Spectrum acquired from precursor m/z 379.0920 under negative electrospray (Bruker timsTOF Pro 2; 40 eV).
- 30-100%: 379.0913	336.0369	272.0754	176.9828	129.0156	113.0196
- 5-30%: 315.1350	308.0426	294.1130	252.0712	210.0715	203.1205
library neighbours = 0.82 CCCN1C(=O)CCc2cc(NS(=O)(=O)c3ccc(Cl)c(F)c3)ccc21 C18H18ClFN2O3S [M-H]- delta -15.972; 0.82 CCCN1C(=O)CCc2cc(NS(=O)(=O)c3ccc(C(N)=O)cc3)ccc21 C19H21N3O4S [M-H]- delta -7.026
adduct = [M-H]-
formula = C18H18F2N2O3S
fragments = 176.9828 C6H3F2O2S-
name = 2,5-difluoro-N-(2-oxo-1-propyl-1,2,3,4-tetrahydroquinolin-6-yl)benzene-1-sulfonamide
smiles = CCCN1C(=O)CCc2cc(NS(=O)(=O)c3cc(F)ccc3F)ccc21
